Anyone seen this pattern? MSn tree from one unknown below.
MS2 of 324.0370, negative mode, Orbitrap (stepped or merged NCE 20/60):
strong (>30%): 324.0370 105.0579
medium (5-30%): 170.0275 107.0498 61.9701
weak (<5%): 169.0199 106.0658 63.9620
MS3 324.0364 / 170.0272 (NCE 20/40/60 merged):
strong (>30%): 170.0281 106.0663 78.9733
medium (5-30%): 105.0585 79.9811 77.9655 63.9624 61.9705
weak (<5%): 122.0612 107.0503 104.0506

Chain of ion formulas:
C14H14NO4S2-, minus C7H6O2S gives C7H8NO2S-
1. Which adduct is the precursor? [M-H]-
2. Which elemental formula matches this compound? C14H15NO4S2
3. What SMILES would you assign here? Cc1ccc(S(=O)(=O)NS(=O)(=O)c2ccc(C)cc2)cc1
